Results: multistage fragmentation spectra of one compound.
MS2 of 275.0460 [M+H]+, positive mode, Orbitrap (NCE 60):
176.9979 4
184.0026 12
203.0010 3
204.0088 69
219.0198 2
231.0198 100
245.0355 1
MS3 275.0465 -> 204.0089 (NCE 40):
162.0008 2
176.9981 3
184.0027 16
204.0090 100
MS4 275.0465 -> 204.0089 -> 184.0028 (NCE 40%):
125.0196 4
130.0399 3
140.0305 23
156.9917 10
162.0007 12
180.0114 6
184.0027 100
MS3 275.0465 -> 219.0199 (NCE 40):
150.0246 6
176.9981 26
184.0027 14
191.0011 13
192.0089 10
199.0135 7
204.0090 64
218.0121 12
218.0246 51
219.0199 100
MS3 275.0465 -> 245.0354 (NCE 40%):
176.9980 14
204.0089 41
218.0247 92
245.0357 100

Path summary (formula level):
C11H10F3N2OS+ -(C3H5NO)-> C8H5F3NS+ -(FH)-> C8H4F2NS+
C11H10F3N2OS+ -(C3H4O)-> C8H6F3N2S+
C11H10F3N2OS+ -(CH2O)-> C10H8F3N2S+
Formula	C11H9F3N2OS
Smiles	c1(N2CC(O)C2)nc2cc(C(F)(F)F)ccc2s1
